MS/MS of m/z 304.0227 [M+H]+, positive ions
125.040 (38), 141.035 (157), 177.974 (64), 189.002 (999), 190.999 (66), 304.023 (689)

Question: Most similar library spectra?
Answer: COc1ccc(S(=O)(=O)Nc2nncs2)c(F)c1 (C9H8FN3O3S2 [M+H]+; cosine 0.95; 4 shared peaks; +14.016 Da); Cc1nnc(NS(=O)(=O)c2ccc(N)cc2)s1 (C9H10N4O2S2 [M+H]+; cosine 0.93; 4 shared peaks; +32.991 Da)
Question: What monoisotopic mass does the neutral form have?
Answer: 303.0148
Question: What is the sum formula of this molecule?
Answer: C10H10FN3O3S2
Question: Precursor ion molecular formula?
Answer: C10H11FN3O3S2+
Question: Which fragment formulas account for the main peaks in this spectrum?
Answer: 189.002 C7H6FO3S+; 177.974 C3H4N3O2S2+; 125.040 C7H6FO+
Question: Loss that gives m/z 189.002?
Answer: C3H5N3S
Question: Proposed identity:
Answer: 2-fluoro-4-methoxy-N-(5-methyl-1,3,4-thiadiazol-2-yl)benzene-1-sulfonamide
Question: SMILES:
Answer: COc1ccc(S(=O)(=O)Nc2nnc(C)s2)c(F)c1
Question: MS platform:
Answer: Bruker timsTOF Pro 2
Question: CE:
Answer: 20 eV
Question: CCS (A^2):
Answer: 159.8
